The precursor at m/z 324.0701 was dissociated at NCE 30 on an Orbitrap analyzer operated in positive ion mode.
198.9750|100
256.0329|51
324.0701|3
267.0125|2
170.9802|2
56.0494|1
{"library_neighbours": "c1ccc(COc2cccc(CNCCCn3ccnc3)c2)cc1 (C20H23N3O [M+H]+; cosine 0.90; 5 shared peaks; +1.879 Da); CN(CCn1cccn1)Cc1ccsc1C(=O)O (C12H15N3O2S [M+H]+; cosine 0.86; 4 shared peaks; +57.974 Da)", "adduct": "[M+H]+", "formula": "C14H18BrN3O", "smiles": "COc1ccc(Br)cc1CNCCCn1ccnc1"}
